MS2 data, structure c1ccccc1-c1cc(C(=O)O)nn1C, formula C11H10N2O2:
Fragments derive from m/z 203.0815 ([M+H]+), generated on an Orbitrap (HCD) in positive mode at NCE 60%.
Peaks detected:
+++ (>30%) at m/z 116.0491.
++ (5-30%) at m/z 89.0382, 203.0815 [C11H11N2O2+], 95.0488.
+ (<5%) at m/z 142.0524 [C9H6N2+], 185.0709 [C11H9N2O+].
